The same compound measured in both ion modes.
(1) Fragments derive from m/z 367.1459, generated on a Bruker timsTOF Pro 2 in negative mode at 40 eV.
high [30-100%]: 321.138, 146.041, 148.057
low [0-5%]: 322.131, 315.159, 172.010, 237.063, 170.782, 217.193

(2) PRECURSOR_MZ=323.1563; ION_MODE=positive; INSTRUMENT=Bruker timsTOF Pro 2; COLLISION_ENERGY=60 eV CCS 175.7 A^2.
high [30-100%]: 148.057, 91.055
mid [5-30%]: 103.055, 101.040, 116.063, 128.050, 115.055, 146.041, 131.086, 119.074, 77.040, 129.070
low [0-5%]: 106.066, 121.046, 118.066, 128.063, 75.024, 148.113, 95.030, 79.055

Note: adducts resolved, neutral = 322.1477 from 367.1459 as [M+HCOO]-; 322.1490 from 323.1563 as [M+H]+.
Top-ranked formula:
C20H19FN2O
Assigned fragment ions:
from the [M+HCOO]- precursor, 321.138 C20H18FN2O-; 148.057 C9H7FN-; 146.041 C9H5FN-
SMILES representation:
O=C(Cc1c[nH]c2ccc(F)cc12)NCC1(c2ccccc2)CC1
Name:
2-(5-fluoro-1H-indol-3-yl)-N-[(1-phenylcyclopropyl)methyl]acetamide
